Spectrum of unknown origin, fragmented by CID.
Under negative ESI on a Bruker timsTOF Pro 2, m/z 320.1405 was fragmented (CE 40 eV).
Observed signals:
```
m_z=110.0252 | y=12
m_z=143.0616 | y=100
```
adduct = [M-H]-
formula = C19H19N3O2
smiles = C1(C(=O)NCC(=O)Nc2cccc3cccnc23)CC2C=CC1C2
